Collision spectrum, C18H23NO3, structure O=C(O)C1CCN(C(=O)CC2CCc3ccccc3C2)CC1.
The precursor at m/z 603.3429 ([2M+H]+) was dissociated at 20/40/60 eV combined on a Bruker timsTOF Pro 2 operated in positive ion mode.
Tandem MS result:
M/Z | RelativeIntensity
112.0763 | 7
129.0704 | 17
130.0868 | 37
302.1753 | 100
